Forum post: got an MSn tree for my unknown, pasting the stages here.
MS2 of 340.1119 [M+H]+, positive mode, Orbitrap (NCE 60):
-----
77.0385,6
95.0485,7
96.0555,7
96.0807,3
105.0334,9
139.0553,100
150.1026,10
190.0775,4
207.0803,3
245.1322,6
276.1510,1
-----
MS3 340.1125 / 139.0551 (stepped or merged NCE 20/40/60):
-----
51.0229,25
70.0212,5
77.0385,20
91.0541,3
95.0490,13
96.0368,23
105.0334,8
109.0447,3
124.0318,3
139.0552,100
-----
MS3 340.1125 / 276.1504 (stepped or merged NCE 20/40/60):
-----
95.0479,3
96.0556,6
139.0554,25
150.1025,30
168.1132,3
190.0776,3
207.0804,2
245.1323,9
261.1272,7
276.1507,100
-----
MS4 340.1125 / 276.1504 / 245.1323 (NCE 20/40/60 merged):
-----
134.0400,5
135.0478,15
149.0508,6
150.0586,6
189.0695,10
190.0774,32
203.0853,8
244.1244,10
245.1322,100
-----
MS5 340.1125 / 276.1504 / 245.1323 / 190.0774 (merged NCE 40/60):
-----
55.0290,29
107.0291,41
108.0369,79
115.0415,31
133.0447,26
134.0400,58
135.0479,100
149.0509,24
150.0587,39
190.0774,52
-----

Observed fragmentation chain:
C15H19FN3O3S+, minus C7H11N3O2S gives C8H8FO+
Which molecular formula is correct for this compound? C15H18FN3O3S. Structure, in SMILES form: COc1ccc(CS(=O)(=O)c2nnc3n2CCCCC3)cc1F.
